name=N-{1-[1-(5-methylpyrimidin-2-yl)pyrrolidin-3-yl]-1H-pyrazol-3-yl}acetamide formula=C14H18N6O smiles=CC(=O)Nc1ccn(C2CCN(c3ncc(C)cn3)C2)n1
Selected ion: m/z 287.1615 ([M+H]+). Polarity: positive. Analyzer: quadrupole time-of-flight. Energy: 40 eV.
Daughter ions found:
small peaks [0-5%] | 108.057 [C5H6N3+]; 110.073 [C5H8N3+]; 120.056 [C6H6N3+]; 122.073 [C6H8N3+]; 135.093 [C8H11N2+]; 146.074 [C8H8N3+]
mid-size peaks [5-30%] | 93.046 [C5H5N2+]; 133.077 [C8H9N2+]; 145.077 [C9H9N2+]; 147.080; 160.088 [C9H10N3+]
big peaks [30-100%] | 162.103 [C9H12N3+]
